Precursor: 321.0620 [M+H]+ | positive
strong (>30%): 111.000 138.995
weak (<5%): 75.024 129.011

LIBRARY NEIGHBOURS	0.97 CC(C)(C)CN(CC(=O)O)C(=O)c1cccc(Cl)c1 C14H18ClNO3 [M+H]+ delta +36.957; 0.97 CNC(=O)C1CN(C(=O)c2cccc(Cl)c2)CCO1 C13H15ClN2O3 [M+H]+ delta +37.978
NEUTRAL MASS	320.0539
FORMULA	C13H12ClF3N2O2
SMILES	c1ccc(C(=O)N2CC(C(N)=O)C(C(F)(F)F)C2)cc1Cl
NAME	rac-(3R,4R)-1-(3-chlorobenzoyl)-4-(trifluoromethyl)pyrrolidine-3-carboxamide
INSTRUMENT	Bruker timsTOF Pro 2
COLLISION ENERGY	40 eV
CCS	165.1
